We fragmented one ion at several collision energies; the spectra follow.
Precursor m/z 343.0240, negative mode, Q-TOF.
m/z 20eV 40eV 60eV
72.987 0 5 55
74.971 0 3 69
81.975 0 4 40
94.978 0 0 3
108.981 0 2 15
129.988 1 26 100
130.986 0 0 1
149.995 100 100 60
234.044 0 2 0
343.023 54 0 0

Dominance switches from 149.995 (C3H2F2N3S-) to 129.988 (C3HFN3S-) across the collision energy range.
Adduct	[M-H]-
Formula	C13H11ClF2N4OS
Smiles	O=C(Nc1nnc(C(F)F)s1)NC1CCc2cc(Cl)ccc21
